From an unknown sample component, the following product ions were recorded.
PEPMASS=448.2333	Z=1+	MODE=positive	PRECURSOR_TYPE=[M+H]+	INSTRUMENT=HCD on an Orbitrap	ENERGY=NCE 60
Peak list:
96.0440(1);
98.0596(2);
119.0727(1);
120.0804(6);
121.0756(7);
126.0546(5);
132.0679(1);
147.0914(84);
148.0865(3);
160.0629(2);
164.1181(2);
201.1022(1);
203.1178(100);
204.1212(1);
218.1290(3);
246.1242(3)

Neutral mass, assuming [M+H]+: 448.2333 - 1.0073 = 447.2260 Da.
Filtering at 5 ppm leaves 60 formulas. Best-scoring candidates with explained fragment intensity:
C17H33N7O5S -0.8 ppm, 100%
C25H29N5O3 -2.3 ppm, 100%
C16H31FN9O3P -2.5 ppm, 100%
C18H34N5O6P +3.0 ppm, 100%
Candidate C25H29N5O3 preferred (-2.3 ppm, RDBE 14); candidates such as C17H33N7O5S achieve the same coverage only with more heteroatom kinds.
Annotated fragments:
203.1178 C12H15N2O+, loss of C13H15N3O2
148.0865 C8H10N3+, loss of C17H20N2O3
147.0914 C9H11N2+, loss of C16H19N3O3
126.0546 C6H8NO2+, loss of C19H22N4O
121.0756 C7H9N2+, loss of C18H21N3O3
120.0804 C8H10N+, loss of C17H20N4O3
The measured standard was 1-(1-PROPANOYL-2,3-DIHYDRO-1H-INDOL-5-YL)-4-[4-(PYRIDIN-2-YL)PIPERAZINE-1-CARBONYL]PYRROLIDIN-2-ONE (C25H29N5O3), SMILES C(C)C(=O)N1CCc2cc(N3CC(C(=O)N4CCN(c5ccccn5)CC4)CC3=O)ccc21.
